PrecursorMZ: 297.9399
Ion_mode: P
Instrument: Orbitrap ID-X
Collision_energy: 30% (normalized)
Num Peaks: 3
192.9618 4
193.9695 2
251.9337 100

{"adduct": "[M+H]+", "neutral_mass": "296.9320", "formula": "C7H8INO2S", "fragments": "251.9337 C6H7INS+", "neutral_losses": "CH2O2 (formic acid (or H2O + CO)) to 251.9337", "rdbe": "4", "smiles": "CC(C)(C(=O)O)c1csc(I)n1"}
